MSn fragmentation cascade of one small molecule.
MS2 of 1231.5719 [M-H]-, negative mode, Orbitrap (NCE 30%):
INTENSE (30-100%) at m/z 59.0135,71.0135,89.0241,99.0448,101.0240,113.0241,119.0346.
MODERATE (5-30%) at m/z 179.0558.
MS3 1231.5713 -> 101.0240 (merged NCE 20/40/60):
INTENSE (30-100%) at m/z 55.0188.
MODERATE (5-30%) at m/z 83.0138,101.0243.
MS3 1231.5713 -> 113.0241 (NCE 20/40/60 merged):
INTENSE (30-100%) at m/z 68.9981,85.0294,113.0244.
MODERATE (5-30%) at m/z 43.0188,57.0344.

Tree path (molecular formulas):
C59H91O27- -(C55H86O24)-> C4H5O3-
C59H91O27- -(C54H86O24)-> C5H5O3-
FORMULA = C59H92O27
SMILES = CC=C(C)C(=O)OC1C(OC(C)=O)C2(CO)C(CC1(C)C)C1=CCC3C4(C)CCC(OC5OC(C(=O)O)C(O)C(OC6OCC(O)C(OC7OCC(O)C(O)C7O)C6O)C5OC5OC(CO)C(O)C(O)C5O)C(C)(C)C4CCC3(C)C1(C)C(O)C2O
